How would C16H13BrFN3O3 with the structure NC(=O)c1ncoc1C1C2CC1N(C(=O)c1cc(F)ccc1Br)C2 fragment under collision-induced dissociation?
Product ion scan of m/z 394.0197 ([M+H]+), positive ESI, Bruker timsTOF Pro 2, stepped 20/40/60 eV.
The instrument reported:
(94.022,3) = C6H3F+, (134.024,10), (149.071,3) = C8H9N2O+, (151.051,11), (172.940,27) = C6H3BrF+, (200.936,100) = C7H3BrFO+, (394.020,17) = C16H14BrFN3O3+
